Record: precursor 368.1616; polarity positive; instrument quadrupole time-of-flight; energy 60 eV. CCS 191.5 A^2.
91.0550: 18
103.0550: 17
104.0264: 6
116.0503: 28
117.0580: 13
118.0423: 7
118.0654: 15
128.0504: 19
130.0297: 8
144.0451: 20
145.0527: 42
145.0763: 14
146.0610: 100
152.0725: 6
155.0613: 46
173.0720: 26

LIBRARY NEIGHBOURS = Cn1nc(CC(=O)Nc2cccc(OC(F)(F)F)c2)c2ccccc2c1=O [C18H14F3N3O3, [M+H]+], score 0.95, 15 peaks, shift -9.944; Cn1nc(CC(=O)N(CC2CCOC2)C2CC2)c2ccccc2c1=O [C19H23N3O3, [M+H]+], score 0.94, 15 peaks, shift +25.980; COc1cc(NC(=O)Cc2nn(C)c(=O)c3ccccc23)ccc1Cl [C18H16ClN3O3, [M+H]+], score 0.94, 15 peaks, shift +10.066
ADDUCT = [M+H]+
NEUTRAL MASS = 367.1532
CANDIDATE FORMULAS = C12H25F4N3O3S (-2.6 ppm), C20H21N3O4 (+3.0 ppm), C17H23ClFN5O (-8.7 ppm); 74 CHNOPSFCl formulas within 10 ppm
FORMULA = C20H21N3O4
FRAGMENTS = 155.0613 C10H7N2+; 146.0610 C9H8NO+; 145.0527 C9H7NO+
RDBE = 12
GROUPS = amide; methoxy; benzene ring
SMILES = COc1cc(C)c(NC(=O)Cc2nn(C)c(=O)c3ccccc23)cc1OC
